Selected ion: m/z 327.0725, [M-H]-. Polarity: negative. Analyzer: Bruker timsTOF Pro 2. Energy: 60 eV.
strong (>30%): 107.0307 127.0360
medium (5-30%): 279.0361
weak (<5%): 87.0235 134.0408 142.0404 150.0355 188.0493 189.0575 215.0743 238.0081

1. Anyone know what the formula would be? C13H14F2N4O2S
2. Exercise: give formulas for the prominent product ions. 279.0361 C11H8FN4O2S-; 127.0360 C7H5F2-; 107.0307 C7H4F-
3. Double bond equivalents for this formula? 8
4. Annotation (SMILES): Cc1cc(S(=O)(=O)Nc2nc3n(n2)CCCC3)c(F)cc1F
